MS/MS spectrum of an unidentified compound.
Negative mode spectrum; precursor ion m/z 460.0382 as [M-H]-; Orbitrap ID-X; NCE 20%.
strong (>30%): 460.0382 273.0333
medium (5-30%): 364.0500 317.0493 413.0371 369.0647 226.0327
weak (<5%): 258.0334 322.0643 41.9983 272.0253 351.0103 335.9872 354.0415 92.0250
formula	C18H15N5O6S2
name	Necrosulfonamide
smiles	COc1nccnc1NS(=O)(=O)c1ccc(NC(=O)C=Cc2ccc([N+](=O)[O-])s2)cc1
